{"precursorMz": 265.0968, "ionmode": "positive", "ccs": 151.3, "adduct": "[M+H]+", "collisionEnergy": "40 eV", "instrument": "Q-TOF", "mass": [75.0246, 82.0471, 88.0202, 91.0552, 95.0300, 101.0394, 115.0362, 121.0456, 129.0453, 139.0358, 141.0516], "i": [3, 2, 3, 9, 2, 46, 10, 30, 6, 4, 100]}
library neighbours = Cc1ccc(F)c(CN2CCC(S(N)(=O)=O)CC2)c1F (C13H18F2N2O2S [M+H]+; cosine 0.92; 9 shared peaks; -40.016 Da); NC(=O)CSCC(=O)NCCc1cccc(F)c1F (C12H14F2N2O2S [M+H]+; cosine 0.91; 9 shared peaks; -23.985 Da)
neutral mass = 264.0886
candidate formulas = C7H14FN6O2P (-1.8 ppm), C11H12F4N2O (+3.6 ppm), C10H17ClN2O4 (+7.0 ppm); 26 CHNOPSFCl formulas within 10 ppm
formula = C11H12F4N2O
smiles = c1(CCNC(=O)NCC(F)F)ccc(F)c(F)c1
name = 3-(2,2-difluoroethyl)-1-[2-(3,4-difluorophenyl)ethyl]urea
